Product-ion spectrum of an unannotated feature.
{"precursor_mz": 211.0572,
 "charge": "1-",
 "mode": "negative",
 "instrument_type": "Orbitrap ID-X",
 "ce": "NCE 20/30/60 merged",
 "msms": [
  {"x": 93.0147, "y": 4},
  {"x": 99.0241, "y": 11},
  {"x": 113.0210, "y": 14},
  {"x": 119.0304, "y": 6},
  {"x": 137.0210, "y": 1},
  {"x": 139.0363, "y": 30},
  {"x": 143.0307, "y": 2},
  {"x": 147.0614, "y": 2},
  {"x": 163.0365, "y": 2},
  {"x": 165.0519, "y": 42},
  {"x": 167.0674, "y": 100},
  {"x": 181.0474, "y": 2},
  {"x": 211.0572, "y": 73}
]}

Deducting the [M-H]- adduct from the precursor gives 211.0572 + 1.0073 = 212.0645 Da.
Mass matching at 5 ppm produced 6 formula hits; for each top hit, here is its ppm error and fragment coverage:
C11H10F2O2 -1.9 ppm, 99%
C14H9FO +3.5 ppm, 11%
C6H16N2O2S2 -4.0 ppm, 8%
m/z 167.0674 fits C10H9F2- from C11H10F2O2 but has no sub-formula in C14H9FO.
C11H10F2O2 accounts for the largest share of fragment intensity and is selected (-1.9 ppm, RDBE 6).
Reading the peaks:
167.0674 C10H9F2-, loss of carbon dioxide (CO2)
165.0519 C10H7F2-, loss of formic acid (or H2O + CO) (CH2O2)
139.0363 C8H5F2-, loss of C3H4O2
113.0210 C6H3F2-, loss of C5H6O2
99.0241 C8H3-, loss of C3H6F2O2
Possible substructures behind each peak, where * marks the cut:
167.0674 *C1CC1(C)c1ccc(F)c(F)c1
165.0519 *C1CC1(C)c1ccc(F)c(F)c1
139.0363 *C(*)(C)c1ccc(F)c(F)c1
113.0210 *c1ccc(F)c(F)c1
The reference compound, CC1(c2ccc(F)c(F)c2)CC1C(=O)O, has the formula C11H10F2O2.
